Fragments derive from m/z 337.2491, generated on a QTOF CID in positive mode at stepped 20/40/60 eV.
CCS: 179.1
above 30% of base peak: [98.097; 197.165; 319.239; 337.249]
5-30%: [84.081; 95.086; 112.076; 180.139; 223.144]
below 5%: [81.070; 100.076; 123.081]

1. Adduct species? [M+H]+
2. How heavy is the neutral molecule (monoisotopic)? 336.2413
3. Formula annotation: C19H32N2O3
4. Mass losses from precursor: H2O (water) to 319.239
5. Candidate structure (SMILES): O=C(CC1CCCCC1O)N1CCC(CN2CCCCC2=O)CC1
